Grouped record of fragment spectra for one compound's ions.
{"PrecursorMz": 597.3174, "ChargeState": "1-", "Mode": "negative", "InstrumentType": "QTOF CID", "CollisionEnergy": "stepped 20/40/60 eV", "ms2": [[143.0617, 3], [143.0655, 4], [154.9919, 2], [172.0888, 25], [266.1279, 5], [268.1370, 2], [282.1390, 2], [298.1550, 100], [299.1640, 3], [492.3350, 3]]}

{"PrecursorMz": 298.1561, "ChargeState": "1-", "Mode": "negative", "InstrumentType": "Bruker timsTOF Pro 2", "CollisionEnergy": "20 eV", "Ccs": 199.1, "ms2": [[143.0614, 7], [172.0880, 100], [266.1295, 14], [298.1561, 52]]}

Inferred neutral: 299.1623 from 597.3174 as [2M-H]-; 299.1634 from 298.1561 as [M-H]-
Which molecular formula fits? C17H21N3O2. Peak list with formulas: from the [M-H]- precursor, 266.1295 C16H16N3O-, 172.0880 C10H10N3-, 143.0614 C9H7N2-. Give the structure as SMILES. COC1(CC(=O)N2CC(c3nc4ccccc4[nH]3)C2)CCC1.
